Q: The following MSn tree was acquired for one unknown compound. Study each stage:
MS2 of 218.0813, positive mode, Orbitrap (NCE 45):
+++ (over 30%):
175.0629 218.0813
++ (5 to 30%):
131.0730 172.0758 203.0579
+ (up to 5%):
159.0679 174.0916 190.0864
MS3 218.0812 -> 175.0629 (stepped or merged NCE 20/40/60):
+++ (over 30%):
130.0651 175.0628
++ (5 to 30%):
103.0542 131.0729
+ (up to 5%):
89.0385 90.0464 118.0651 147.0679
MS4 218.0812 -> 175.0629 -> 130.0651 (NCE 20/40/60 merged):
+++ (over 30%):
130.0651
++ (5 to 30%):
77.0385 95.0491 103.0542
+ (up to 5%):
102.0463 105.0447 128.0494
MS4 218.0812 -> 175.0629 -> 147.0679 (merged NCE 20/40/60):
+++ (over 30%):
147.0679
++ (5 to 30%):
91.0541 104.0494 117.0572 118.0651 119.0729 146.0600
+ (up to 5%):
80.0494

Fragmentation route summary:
C12H12NO3+ -(C2H3O)-> C10H9NO2+ -(CHO2)-> C9H8N+
C12H12NO3+ -(C2H3O)-> C10H9NO2+ -(CO)-> C9H9NO+
adduct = [M+H]+
formula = C12H11NO3
smiles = COc1ccc2nc(C)cc(C(=O)O)c2c1
